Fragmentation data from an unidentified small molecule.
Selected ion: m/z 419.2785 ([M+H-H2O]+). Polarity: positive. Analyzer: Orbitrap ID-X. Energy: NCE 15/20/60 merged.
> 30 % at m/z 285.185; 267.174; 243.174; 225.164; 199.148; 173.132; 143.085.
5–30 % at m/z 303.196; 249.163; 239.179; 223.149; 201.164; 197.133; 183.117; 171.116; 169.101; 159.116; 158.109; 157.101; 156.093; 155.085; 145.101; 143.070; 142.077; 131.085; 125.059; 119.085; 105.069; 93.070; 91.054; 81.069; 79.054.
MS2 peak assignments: 285.185 C19H25O2+, 243.174 C17H23O+, 225.164 C17H21+, 199.148 C15H19+, 143.085 C11H11+. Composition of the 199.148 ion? C15H19+. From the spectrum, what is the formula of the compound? C25H40O6. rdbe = 6. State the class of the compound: Hydroxy acids and derivatives / Medium-chain hydroxy acids and derivatives. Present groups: carboxylic acid, ester, alcohol. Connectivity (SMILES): CCC(C)(C)C(=O)OC1CC(C)C=C2C=CC(C)C(CCC(O)CC(O)CC(=O)O)C21. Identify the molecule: Simvastatin acid.
